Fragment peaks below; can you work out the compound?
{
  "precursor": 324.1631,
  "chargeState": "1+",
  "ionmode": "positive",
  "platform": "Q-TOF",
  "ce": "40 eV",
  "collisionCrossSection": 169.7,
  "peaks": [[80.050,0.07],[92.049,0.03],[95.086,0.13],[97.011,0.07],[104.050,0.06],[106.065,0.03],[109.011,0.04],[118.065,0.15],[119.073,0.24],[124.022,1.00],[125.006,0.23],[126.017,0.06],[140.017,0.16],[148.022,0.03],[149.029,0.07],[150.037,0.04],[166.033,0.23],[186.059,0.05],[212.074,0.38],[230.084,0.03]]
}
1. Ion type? [M+H]+
2. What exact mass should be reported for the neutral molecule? 323.1555
3. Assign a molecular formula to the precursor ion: C17H26NO3S+
4. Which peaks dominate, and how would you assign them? 212.074 C10H14NO2S+, 124.022 C6H6NS+, 119.073 C8H9N+
5. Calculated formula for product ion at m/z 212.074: C10H14NO2S+
6. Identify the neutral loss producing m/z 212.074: C7H12O
7. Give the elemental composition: C17H25NO3S
8. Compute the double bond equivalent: 6
9. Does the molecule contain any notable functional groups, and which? aniline nitrogen, benzene ring
10. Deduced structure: CCS(=O)(=O)c1ccccc1N1CCOCC2(CCCC2)C1
